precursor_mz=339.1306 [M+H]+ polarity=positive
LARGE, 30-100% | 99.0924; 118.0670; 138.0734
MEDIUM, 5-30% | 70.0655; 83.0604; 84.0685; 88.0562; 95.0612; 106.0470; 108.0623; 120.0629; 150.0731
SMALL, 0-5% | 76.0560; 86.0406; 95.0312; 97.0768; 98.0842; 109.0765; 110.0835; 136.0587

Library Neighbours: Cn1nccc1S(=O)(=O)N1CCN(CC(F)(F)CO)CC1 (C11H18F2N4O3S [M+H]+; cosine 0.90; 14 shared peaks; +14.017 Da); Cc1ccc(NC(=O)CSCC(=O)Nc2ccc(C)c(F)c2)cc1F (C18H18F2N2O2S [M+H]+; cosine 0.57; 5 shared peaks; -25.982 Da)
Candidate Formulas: C12H20F2N4O3S (+2.7 ppm), C13H23ClN2O6 (-3.4 ppm), C17H20F2N2OS (-9.2 ppm), C12H17F3N4O4 (+9.3 ppm); 70 CHNOPSFCl formulas within 10 ppm
Formula: C12H20F2N4O3S
Smiles: Cc1nc(S(=O)(=O)N2CCN(CC(F)(F)CO)CC2)cn1C
Instrument: Bruker timsTOF Pro 2
Collision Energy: 60 eV
Ccs: 170.2
